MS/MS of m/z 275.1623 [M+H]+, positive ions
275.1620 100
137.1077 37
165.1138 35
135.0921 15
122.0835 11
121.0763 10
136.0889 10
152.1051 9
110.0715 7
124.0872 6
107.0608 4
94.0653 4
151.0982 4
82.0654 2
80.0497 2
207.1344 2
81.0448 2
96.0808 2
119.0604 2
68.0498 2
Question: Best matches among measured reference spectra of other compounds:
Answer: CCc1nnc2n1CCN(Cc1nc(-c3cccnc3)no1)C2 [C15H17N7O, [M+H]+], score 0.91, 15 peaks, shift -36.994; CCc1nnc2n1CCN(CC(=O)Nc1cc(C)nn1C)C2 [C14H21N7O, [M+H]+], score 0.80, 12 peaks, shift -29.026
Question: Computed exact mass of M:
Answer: 274.1542
Question: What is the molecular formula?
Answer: C13H18N6O
Question: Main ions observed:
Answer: 165.1138 C8H13N4+, 151.0982 C7H11N4+, 136.0889 C7H10N3+, 124.0872 C6H10N3+, 122.0835 C7H10N2+, 121.0763 C7H9N2+, 110.0715 C5H8N3+, 107.0608 C6H7N2+
Question: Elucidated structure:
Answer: CCc1nnc2n1CCN(Cc1noc(C3CC3)n1)C2
Question: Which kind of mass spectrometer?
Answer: Bruker timsTOF Pro 2
Question: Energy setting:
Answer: 20/40/60 eV combined
Question: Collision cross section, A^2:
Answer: 163.8
